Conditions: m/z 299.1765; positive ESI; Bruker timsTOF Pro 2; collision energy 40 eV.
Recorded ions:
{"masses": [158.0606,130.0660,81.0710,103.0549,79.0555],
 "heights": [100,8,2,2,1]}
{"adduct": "[M+H]+", "formula": "C18H22N2O2", "smiles": "Cn1cc(C(=O)N2CCOCC2C2CCC2)c2ccccc21"}
